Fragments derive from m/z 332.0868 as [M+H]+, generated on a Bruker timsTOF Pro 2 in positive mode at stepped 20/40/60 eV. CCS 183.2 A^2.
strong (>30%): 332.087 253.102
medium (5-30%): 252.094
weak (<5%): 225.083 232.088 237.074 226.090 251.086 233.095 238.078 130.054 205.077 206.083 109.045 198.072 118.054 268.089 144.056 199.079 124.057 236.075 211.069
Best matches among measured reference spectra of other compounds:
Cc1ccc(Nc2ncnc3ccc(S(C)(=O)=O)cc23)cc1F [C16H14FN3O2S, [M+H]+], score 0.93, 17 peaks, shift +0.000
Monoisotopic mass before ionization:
331.0791
Possible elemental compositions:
C9H14FN9S2 (-0.7 ppm), C16H14FN3O2S (+1.4 ppm), C10H20Cl2FN5S (-1.6 ppm); 74 CHNOPSFCl formulas within 10 ppm
Give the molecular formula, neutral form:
C16H14FN3O2S
Any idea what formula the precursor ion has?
C16H15FN3O2S+
What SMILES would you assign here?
Cc1cc(Nc2ncnc3ccc(S(C)(=O)=O)cc23)ccc1F
Name:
N-(4-fluoro-3-methylphenyl)-6-methanesulfonylquinazolin-4-amine
